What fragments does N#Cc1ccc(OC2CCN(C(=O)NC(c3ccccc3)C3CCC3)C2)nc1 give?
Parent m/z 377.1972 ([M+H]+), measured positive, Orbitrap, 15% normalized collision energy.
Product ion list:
mz|rel. int.|ion
67.054|8|C5H7+
70.065|8|C4H8N+
91.054|11|C7H7+
113.071|16|C5H9N2O+
145.101|67|C11H13+
190.097|7|C10H12N3O+
216.077|63|C11H10N3O2+
233.103|100|C11H13N4O2+
